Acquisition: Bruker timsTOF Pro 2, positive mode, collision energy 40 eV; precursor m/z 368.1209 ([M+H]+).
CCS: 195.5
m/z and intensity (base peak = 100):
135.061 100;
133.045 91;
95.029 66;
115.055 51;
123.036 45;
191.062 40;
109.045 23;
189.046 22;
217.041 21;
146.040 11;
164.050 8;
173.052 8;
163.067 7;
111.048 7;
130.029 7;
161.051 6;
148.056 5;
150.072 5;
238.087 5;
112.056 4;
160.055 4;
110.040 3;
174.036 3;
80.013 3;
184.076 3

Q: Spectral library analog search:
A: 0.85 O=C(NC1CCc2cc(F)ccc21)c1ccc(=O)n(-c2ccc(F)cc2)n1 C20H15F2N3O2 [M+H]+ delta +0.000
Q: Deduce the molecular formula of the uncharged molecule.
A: C20H15F2N3O2
Q: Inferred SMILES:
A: O=C(NC1CC1c1cccc(F)c1)c1ccc(=O)n(-c2ccc(F)cc2)n1
